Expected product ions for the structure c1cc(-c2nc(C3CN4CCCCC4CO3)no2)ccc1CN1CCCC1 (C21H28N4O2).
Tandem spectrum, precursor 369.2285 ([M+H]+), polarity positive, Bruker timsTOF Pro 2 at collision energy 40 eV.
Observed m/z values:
strong (>30%): 106.0655 110.0969 118.0422 139.0993 140.1075 159.0562 165.1034 185.0718 230.1296
medium (5-30%): 90.0471 91.0536 112.1128 131.0604 134.0600 138.0922 144.0809 159.0927 180.1148 188.1081
weak (<5%): 163.0865
CCS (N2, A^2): 209.1
